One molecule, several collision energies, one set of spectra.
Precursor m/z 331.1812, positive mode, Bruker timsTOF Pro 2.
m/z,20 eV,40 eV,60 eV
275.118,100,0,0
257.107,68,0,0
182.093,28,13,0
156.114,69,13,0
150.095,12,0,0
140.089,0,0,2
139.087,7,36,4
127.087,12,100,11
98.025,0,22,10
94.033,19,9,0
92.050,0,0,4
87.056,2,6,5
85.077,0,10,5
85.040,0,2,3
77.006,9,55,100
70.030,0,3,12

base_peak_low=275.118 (C10H19N4O3S+); base_peak_high=77.006 (C2H5OS+)
Adduct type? [M+H]+. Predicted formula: C14H26N4O3S. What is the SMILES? CC(C)c1noc(CCNC(=O)NCCS(=O)C(C)(C)C)n1.
